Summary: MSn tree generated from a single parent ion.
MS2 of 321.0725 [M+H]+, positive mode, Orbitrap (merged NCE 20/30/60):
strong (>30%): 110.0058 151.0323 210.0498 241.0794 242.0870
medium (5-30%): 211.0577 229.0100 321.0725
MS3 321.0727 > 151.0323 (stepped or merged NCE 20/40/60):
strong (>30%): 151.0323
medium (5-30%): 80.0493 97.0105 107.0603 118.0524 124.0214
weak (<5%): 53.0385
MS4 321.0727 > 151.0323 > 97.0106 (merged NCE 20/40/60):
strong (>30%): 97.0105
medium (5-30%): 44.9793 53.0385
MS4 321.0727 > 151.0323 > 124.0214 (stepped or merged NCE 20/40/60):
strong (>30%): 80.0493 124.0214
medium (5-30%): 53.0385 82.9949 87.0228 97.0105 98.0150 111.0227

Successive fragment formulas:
C15H17N2O2S2+ -(C8H10O2S)-> C7H7N2S+ -(C2H2N2)-> C5H5S+
C15H17N2O2S2+ -(C8H10O2S)-> C7H7N2S+ -(CHN)-> C6H6NS+
FORMULA: C15H16N2O2S2
SMILES: Cc1ccccc1C1CC(c2cccs2)=NN1S(C)(=O)=O
